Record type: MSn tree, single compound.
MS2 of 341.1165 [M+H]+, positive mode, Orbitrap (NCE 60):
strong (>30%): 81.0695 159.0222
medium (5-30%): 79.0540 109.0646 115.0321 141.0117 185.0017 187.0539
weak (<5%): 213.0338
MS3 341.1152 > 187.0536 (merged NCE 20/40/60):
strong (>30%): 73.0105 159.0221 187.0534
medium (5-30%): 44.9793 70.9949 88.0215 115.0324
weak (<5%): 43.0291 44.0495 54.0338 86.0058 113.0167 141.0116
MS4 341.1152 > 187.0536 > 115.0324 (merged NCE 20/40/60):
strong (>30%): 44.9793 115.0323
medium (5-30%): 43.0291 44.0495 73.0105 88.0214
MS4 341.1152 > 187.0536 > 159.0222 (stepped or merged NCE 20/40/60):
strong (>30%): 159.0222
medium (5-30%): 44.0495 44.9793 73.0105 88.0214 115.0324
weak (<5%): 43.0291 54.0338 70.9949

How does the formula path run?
C15H21N2O5S+ -(C8H10O3)-> C7H11N2O2S+ -(C3H4O2)-> C4H7N2S+
C15H21N2O5S+ -(C8H10O3)-> C7H11N2O2S+ -(C2H4)-> C5H7N2O2S+
formula: C15H20N2O5S
smiles: CCOC(=O)c1sc(NC(=O)C2CCCCC2C(=O)O)nc1C
